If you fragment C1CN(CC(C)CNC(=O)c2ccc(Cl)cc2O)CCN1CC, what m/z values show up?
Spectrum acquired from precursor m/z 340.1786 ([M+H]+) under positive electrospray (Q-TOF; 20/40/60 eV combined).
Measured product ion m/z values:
30-100% | 154.990 / 340.179
5-30% | 226.064 / 186.197 / 169.171 / 127.124 / 99.000 / 84.081
0-5% | 115.123 / 72.081
